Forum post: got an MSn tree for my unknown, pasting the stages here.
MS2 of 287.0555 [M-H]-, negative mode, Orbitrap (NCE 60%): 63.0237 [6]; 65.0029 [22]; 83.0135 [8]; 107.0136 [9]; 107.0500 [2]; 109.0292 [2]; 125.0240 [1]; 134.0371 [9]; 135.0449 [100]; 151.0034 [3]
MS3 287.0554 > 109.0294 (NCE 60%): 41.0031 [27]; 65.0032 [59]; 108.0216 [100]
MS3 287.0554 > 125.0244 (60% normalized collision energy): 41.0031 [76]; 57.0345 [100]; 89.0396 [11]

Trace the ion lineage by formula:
C15H11O6- -(C9H6O4)-> C6H5O2-
C15H11O6- -(C9H6O3)-> C6H5O3-
1. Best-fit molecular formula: C15H12O6
2. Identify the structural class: Flavans
3. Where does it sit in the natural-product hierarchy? Shikimates and Phenylpropanoids > Flavonoids > Flavanones
4. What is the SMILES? O=C1CC(c2ccc(O)c(O)c2)Oc2cc(O)cc(O)c21
5. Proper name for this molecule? Eriodictyol
6. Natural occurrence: Vicia faba, Arachis hypogaea, Xerochrysum bracteatum, Thymus vulgaris and 78 more
